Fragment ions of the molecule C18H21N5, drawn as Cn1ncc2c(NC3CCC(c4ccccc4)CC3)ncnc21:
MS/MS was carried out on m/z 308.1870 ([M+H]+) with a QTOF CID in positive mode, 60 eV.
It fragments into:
S (>30%): [91.0548, 133.0514, 150.0782]
M (5-30%): [115.0549, 117.0703]
W (<5%): [106.0407, 123.0666]
